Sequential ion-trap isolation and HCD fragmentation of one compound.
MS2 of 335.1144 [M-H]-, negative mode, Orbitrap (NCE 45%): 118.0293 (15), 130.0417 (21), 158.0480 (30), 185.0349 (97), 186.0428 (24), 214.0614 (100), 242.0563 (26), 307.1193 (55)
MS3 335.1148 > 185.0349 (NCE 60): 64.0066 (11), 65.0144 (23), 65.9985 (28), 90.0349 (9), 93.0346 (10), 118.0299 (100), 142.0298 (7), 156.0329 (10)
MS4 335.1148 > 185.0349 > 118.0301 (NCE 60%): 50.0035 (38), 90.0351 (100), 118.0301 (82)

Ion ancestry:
C18H15N4O3- -(C8H10N2O)-> C10H5N2O2- -(C3HNO)-> C7H4NO-
formula	C18H16N4O3
smiles	CN(Cc1ccncc1)C(=O)c1cn[nH]c1-c1ccc2c(c1)OCO2
